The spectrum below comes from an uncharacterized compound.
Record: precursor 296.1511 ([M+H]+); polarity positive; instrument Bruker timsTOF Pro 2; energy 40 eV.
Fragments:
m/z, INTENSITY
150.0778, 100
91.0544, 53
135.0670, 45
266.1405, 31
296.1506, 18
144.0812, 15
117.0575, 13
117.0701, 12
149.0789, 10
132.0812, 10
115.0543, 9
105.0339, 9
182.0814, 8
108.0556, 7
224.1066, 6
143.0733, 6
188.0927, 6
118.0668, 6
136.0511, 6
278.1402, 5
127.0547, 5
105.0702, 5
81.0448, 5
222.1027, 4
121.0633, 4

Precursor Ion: C16H18N5O+
Formula: C16H17N5O
Smiles: Cc1nnc2ccc(NC3CCOC3c3ccccc3)nn12
